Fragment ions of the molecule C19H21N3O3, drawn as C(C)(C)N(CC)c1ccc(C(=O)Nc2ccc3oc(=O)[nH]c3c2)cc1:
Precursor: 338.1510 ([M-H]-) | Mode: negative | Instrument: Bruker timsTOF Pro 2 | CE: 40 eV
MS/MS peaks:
s (> 30 %):
148.028 [C7H4N2O2-], 280.073 [C15H10N3O3-], 294.088 [C16H12N3O3-]
m (5–30 %):
338.149 [C19H20N3O3-]
CCS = 190.0
